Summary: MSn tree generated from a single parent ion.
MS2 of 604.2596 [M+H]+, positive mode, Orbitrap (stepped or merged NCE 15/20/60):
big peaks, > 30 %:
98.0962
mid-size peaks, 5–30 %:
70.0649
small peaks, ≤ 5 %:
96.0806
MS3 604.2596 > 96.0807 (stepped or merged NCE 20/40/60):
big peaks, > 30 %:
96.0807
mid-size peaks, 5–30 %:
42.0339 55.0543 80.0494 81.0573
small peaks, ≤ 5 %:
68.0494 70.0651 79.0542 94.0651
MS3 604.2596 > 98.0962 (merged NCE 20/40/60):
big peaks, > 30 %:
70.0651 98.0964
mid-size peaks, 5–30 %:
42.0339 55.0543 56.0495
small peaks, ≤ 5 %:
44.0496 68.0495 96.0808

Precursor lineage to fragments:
C32H36ClFN7O2+ -(C26H26ClFN6O2)-> C6H10N+
C32H36ClFN7O2+ -(C26H24ClFN6O2)-> C6H12N+
Formula: C32H35ClFN7O2
Smiles: C=C(F)C(=O)N1CCN(c2nc(OCC3CCCN3C)nc3c2CCN(c2cccc4cccc(Cl)c24)C3)CC1CC#N
